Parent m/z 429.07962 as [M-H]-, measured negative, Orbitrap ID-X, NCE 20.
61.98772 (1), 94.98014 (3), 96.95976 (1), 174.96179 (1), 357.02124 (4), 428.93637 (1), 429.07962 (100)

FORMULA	C20H19ClN4O3S
RDBE	13
SMILES	COCCCn1c(N)c(S(=O)(=O)c2ccc(Cl)cc2)c2nc3ccccc3nc21
